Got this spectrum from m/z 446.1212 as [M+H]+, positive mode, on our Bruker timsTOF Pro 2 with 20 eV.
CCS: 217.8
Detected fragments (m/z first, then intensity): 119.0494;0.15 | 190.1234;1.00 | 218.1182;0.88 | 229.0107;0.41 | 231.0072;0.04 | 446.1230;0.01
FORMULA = C21H23N3O4S2
RDBE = 12
GROUPS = amide, sulfone, benzene ring, thiazole
SMILES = Cc1cccc(C(=O)NC(C(=O)Nc2nc3ccc(S(C)(=O)=O)cc3s2)C(C)C)c1
